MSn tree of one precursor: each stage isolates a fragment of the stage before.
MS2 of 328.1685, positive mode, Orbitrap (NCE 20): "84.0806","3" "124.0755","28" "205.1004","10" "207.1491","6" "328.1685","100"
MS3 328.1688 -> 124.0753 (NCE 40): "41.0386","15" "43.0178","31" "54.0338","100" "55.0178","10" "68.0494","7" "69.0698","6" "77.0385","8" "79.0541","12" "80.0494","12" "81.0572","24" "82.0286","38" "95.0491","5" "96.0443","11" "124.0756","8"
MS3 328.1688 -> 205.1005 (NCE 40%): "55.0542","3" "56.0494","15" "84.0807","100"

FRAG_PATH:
C15H26N3O3S+ -(C8H16N2O2S)-> C7H10NO+
C15H26N3O3S+ -(C7H9NO)-> C8H17N2O2S+
adduct: [M+H]+
formula: C15H25N3O3S
smiles: CC(C)c1ocnc1CN1CCCC(NS(=O)(=O)C2CC2)C1
